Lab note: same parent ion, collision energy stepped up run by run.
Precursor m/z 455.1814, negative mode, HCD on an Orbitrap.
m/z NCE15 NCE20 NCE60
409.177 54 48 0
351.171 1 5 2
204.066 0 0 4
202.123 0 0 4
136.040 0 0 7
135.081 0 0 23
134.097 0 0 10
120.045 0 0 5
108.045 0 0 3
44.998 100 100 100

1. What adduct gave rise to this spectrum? [M+HCOO]-
2. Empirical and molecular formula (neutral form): C23H26N2O5
3. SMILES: CC(C)c1ccc(OCC(=O)NCC2CC(=O)N(c3ccc4c(c3)OCO4)C2)cc1
